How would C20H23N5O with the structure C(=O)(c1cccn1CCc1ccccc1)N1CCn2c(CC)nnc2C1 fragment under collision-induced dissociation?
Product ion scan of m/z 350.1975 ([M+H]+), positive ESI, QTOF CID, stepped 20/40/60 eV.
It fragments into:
mz <- c(350.1985, 198.0919, 180.0826, 179.0934, 170.0970, 168.0812, 151.0986, 131.0499, 105.0705, 103.0545)
intensity <- c(100.0, 26.9, 6.5, 3.5, 9.9, 5.6, 4.1, 8.6, 17.3, 3.9)
label <- c("C20H24N5O+", "C13H12NO+", "C13H10N+", "C8H11N4O+", "C12H12N+", "C12H10N+", "C7H11N4+", NA, "C8H9+", "C8H7+")
CCS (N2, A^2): 176.8
